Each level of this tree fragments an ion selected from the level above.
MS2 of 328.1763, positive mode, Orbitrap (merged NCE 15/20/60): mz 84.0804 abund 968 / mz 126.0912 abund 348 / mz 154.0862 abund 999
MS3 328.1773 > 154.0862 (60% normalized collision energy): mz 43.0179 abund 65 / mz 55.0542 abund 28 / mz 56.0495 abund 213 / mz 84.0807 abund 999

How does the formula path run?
C17H22N5O2+ -(C9H10N4)-> C8H12NO2+
Which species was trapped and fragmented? [M+H]+. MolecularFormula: C17H21N5O2. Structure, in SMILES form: CC(=O)N1CCCCC1C(=O)NCc1cccc(-n2cncn2)c1.
